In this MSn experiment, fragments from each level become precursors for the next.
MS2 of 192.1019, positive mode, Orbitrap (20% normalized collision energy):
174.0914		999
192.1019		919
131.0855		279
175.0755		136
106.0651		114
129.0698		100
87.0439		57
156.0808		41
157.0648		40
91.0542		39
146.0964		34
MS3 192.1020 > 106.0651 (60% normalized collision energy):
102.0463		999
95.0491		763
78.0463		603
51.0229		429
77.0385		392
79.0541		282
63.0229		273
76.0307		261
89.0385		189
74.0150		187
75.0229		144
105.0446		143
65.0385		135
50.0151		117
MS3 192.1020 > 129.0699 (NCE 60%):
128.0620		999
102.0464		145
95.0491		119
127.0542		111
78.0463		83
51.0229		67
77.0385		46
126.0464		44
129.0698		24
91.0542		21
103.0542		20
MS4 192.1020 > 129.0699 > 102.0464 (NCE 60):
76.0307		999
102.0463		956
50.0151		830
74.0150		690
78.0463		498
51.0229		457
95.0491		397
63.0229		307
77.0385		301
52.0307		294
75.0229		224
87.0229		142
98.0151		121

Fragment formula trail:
C11H14NO2+ -(C4H6O2)-> C7H8N+
C11H14NO2+ -(CH5NO2)-> C10H9+ -(C2H3)-> C8H6+
Q: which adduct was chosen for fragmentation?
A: [M+H]+
Q: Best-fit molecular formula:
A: C11H13NO2
Q: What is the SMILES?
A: O=C(O)C1CCNC1c1ccccc1
